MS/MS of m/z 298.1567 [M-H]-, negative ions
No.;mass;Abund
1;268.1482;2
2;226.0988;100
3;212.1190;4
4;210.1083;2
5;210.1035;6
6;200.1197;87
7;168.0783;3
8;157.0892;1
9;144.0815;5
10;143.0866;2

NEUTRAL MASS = 299.1634
FORMULA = C17H21N3O2
SMILES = O1CCC(C(=O)Nc2cc(-c3cc(C)c(C)cc3C)[nH]n2)C1
NAME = N-[3-(2,4,5-trimethylphenyl)-1H-pyrazol-5-yl]oxolane-3-carboxamide
INSTRUMENT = Bruker timsTOF Pro 2
COLLISION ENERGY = 60 eV
CCS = 183.9
